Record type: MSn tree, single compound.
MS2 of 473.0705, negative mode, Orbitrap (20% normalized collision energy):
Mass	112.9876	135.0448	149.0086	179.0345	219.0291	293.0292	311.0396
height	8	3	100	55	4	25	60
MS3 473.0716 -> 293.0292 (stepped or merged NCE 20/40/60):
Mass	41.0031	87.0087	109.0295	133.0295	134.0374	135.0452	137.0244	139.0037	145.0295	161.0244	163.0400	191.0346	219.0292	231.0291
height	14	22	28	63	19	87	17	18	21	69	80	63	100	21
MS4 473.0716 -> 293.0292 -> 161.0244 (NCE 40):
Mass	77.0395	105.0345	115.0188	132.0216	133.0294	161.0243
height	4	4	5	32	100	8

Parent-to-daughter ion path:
C22H17O12- -(C9H8O4)-> C13H9O8- -(C4H4O5)-> C9H5O3-
Q: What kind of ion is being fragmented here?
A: [M-H]-
Q: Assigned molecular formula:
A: C22H18O12
Q: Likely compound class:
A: Organic acids and derivatives > Carboxylic acids and derivatives > Tetracarboxylic acids and derivatives
Q: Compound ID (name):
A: Chicoric acid
Q: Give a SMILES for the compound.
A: O=C(C=Cc1ccc(O)c(O)c1)OC(C(=O)O)C(OC(=O)C=Cc1ccc(O)c(O)c1)C(=O)O
